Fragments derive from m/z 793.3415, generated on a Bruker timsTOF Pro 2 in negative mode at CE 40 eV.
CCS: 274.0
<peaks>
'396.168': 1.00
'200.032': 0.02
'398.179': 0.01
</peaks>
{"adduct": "[2M-H]-", "formula": "C20H23N5O4", "fragments": "396.168 C20H22N5O4-"}
